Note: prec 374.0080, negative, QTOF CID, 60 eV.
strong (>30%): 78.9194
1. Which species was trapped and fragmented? [M-H]-
2. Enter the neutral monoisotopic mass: 375.0140
3. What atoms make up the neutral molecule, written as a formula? C14H18BrNO4S
4. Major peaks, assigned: 78.9194 Br-
5. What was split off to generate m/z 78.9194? C14H17NO4S
6. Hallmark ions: 78.9194 = bromide
7. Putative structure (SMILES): O=C(O)CC1CN(C(=O)CCCc2ccc(Br)s2)CCO1
